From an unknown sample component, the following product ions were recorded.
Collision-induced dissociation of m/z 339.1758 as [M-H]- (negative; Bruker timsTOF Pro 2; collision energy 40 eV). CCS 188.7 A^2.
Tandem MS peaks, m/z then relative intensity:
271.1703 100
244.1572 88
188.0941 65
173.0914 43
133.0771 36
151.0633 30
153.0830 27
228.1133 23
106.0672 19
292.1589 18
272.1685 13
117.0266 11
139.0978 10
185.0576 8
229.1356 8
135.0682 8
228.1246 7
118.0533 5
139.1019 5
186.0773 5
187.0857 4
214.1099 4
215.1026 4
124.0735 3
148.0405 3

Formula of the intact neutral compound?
C15H22F2N6O
What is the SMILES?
CC(C)Cn1ncc(C(=O)Nc2nc(C(C)C)nn2C)c1C(F)F
